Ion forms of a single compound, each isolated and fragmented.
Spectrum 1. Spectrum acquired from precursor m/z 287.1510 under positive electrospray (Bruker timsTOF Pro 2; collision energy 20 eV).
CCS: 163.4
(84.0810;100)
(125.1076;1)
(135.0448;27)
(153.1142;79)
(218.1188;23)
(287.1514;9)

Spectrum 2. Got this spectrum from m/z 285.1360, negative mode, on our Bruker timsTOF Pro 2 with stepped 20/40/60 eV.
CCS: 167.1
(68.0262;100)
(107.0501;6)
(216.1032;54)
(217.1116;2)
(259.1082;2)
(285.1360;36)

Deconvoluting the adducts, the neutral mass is 286.1437 from 287.1510 as [M+H]+; 286.1433 from 285.1360 as [M-H]-.
Composition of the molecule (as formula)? C15H18N4O2. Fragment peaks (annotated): from the [M+H]+ precursor, 218.1188 C13H16NO2+; 153.1142 C7H13N4+; 135.0448 C8H7O2+; 84.0810 C5H10N+. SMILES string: Cc1ccc(O)c(C(=O)N2CCCC(n3ccnn3)C2)c1. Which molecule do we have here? 4-methyl-2-[3-(1H-1,2,3-triazol-1-yl)piperidine-1-carbonyl]phenol.
